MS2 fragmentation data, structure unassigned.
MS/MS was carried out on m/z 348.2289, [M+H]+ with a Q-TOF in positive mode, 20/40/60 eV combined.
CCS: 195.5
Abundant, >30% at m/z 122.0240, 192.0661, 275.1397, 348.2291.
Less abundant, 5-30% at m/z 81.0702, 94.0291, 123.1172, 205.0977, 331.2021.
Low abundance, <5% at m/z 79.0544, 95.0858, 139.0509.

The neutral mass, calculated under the [M+H]+ assumption, is 348.2289 - 1.0073 = 347.2216 Da.
There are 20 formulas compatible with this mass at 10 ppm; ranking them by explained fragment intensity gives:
C19H29N3O3 +2.1 ppm, 100%
C12H29N9OS +0.1 ppm, 80%
C14H30ClN7O +4.6 ppm, 74%
Final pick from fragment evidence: C19H29N3O3, at +2.1 ppm, RDBE 7.
Peak-by-peak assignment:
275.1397 C15H19N2O3+, loss of C4H11N
205.0977 C11H13N2O2+, loss of C8H17NO
192.0661 C10H10NO3+, loss of C9H20N2
123.1172 C9H15+, loss of C10H15N3O3
122.0240 C6H4NO2+, loss of C13H26N2O
94.0291 C5H4NO+, loss of C14H26N2O2
81.0702 C6H9+, loss of C13H21N3O3
Thus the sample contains 2-(oxolan-3-yloxy)-N-(2,2,6,6-tetramethylpiperidin-4-yl)pyridine-4-carboxamide (C19H29N3O3), drawn as CC1(C)CC(NC(=O)c2ccnc(OC3CCOC3)c2)CC(C)(C)N1.
